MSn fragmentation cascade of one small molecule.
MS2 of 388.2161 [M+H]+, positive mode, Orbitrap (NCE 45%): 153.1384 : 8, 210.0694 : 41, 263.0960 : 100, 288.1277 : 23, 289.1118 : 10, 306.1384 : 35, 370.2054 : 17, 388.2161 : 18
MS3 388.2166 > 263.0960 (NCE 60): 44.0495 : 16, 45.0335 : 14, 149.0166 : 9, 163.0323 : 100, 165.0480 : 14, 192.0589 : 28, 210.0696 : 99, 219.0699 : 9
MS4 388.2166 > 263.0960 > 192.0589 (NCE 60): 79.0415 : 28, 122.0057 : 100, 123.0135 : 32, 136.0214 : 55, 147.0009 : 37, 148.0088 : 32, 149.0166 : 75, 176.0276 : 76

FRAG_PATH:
C20H30N5OS+ -(C8H15N)-> C12H15N4OS+ -(C3H5NO)-> C9H10N3S+
State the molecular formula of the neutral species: C20H29N5OS. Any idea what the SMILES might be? Cc1scc2nc(C(=O)N3CCN(C4CCCCC4)CC3)nc(N(C)C)c12. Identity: 2-(4-CYCLOHEXYLPIPERAZINE-1-CARBONYL)-N,N,5-TRIMETHYLTHIENO[3,4-D]PYRIMIDIN-4-AMINE.
